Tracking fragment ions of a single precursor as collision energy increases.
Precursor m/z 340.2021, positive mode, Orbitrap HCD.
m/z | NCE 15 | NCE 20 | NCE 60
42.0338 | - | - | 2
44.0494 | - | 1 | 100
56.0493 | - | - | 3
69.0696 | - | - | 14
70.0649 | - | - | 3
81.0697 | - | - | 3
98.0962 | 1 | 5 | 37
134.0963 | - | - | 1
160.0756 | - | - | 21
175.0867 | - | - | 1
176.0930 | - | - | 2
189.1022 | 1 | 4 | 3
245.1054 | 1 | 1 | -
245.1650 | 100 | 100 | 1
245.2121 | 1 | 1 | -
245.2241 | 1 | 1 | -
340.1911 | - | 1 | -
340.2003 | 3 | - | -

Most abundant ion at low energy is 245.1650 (C15H21N2O+); at high energy it is 44.0494 (C2H6N+).
What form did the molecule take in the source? [M+H]+. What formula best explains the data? C20H25N3O2. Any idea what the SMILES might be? c1c(C)cc(C)cc1NC(=O)N1CCCC(COc2ccncc2)C1.
